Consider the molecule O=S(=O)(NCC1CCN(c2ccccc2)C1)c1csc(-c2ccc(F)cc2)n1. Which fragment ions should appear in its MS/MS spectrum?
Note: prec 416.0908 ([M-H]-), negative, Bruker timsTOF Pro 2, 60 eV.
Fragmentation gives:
# dominant (above 30% of base peak)
165.005, 178.013 [C9H5FNS-], 192.017
# intermediate (5-30%)
63.962 [O2S-], 64.969 [HO2S-], 70.983 [C2HNS-], 77.965 [NO2S-]
# minor (below 5%)
92.050 [C6H6N-]
Collision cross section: 200.7
